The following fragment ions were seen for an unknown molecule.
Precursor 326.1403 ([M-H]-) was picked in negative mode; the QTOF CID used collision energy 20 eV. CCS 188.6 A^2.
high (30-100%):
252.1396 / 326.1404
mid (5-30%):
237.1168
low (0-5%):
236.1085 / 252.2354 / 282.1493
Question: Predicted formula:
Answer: C19H21NO4
Question: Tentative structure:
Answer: COc1cc(C)c(-c2cncc(C3OCCC3C(=O)O)c2)cc1C
